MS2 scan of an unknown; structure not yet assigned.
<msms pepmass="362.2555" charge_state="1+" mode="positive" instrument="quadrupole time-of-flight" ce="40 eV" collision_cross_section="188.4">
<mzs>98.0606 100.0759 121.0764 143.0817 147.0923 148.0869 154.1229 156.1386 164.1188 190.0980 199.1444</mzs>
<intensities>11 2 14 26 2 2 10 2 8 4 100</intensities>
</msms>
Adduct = [M+H]+
Formula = C19H31N5O2
Groups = tertiary amine; aniline nitrogen; urea; pyridine; piperazine; morpholine
Smiles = CC(C)CN1CCOC(CNC(=O)N2CCN(c3ccccn3)CC2)C1
Name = N-{[4-(2-methylpropyl)morpholin-2-yl]methyl}-4-(pyridin-2-yl)piperazine-1-carboxamide
